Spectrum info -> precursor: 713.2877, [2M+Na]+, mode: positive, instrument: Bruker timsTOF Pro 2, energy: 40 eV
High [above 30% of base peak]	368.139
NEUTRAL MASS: 345.1489
FORMULA: C18H20FN3O3
